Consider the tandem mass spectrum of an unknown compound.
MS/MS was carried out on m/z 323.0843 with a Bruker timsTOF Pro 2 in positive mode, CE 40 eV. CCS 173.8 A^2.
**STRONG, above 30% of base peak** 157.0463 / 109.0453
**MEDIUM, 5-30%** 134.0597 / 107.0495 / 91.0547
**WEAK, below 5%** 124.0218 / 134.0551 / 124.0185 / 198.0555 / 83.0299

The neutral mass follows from [M+H]+ as 323.0843 - 1.0073 = 322.0770 Da.
Mass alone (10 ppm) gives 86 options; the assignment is C15H12F2N2O4, error +1.6 ppm, RDBE 10.
Fragment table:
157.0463 C8H7F2O+, loss of C7H6N2O3
134.0597 C8H8NO+, loss of C7H5F2NO3
109.0453 C7H6F+, loss of C8H7FN2O4
107.0495 C7H7O+, loss of C8H6F2N2O3
91.0547 C7H7+, loss of C8H6F2N2O4; benzyl/tropylium
Annotated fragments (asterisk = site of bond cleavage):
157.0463 *Cc1ccccc1OC(F)F
134.0597 *C(=O)NCc1ccccc1*
107.0495 *Cc1ccccc1O*
91.0547 *Cc1ccccc1*
Identified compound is 5-({[2-(difluoromethoxy)phenyl]methyl}carbamoyl)pyridine-2-carboxylic acid; C15H12F2N2O4; O=C(NCc1ccccc1OC(F)F)c1ccc(C(=O)O)nc1
